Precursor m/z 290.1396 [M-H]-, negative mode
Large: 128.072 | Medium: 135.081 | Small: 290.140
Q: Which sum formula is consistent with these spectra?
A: C16H21NO4
Q: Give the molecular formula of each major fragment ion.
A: 135.081 C9H11O-; 128.072 C6H10NO2-
Q: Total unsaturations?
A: 7
Q: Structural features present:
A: carboxylic acid, amide, methoxy, benzene ring, pyrrolidine
Q: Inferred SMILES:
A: C(C(=O)N1CCCC1CC(=O)O)c1cccc(COC)c1
Q: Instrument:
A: Bruker timsTOF Pro 2
Q: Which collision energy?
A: stepped 20/40/60 eV
Q: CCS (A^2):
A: 191.8
